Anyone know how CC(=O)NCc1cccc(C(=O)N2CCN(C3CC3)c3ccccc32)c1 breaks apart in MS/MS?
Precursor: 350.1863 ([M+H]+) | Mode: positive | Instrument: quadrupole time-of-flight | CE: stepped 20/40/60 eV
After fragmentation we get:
77.040 3
79.055 4
106.066 28
134.061 11
173.108 6
176.072 100
350.187 13
CCS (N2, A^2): 177.6
